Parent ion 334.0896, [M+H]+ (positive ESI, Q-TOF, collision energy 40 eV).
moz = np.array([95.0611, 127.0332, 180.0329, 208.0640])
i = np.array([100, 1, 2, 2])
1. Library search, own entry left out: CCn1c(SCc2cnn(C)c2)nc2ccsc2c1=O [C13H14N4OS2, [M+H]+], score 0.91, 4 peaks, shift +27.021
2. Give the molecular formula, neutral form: C15H16ClN5S
3. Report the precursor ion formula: C15H17ClN5S+
4. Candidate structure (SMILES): c1(CSc2nnc(-c3cccc(Cl)c3)n2CC)nccn1C
5. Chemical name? 3-(3-chlorophenyl)-4-ethyl-5-{[(1-methyl-1H-imidazol-2-yl)methyl]sulfanyl}-4H-1,2,4-triazole
